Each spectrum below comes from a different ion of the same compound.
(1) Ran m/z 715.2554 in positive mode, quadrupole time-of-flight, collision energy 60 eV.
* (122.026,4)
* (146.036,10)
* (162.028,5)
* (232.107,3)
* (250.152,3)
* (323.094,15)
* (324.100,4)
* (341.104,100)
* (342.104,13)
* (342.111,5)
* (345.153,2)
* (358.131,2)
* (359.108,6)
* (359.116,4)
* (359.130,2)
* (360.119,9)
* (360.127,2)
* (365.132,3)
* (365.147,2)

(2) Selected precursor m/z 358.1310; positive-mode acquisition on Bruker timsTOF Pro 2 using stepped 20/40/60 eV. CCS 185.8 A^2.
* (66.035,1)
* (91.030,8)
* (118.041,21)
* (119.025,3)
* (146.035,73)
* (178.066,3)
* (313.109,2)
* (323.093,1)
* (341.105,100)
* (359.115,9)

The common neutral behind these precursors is 357.1241 from 715.2554 as [2M+H]+; 357.1237 from 358.1310 as [M+H]+.
Which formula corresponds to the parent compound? C20H15N5O2. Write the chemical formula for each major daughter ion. from the [2M+H]+ precursor, 341.104 C20H13N4O2+; 323.094 C20H11N4O+; 146.036 C7H4N3O+. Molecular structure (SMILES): NC(=O)c1cnn2c(C(=O)Nc3ccccc3-c3ccccc3)ccnc12. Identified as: N7-{[1,1'-biphenyl]-2-yl}pyrazolo[1,5-a]pyrimidine-3,7-dicarboxamide.
